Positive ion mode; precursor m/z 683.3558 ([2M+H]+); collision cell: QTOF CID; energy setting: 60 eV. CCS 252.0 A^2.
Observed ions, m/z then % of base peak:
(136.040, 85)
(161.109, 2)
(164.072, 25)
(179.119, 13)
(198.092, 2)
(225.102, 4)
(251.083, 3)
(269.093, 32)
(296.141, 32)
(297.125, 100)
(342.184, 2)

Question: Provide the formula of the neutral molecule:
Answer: C19H23N3O3
Question: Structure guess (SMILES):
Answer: c1(C(=O)Nc2cc(C(=O)NCC)ccc2C)ccc(C)nc1OCC
